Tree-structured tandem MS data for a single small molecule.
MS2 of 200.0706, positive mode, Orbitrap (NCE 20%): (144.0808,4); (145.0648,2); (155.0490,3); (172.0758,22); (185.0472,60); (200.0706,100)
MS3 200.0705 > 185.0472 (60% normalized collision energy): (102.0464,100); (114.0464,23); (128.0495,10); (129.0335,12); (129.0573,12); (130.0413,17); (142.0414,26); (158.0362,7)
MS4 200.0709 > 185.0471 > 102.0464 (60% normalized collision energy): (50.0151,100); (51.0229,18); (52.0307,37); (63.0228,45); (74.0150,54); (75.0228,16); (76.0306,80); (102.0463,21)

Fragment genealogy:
C12H10NO2+ -(CH3)-> C11H7NO2+
So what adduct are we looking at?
[M+H-H2O]+
Neutral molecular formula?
C12H11NO3
Compound:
4-(2-methoxyphenyl)-1H-pyrrole-3-carboxylic acid
Which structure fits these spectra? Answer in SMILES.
OC(=O)c1c[nH]cc1-c1ccccc1OC
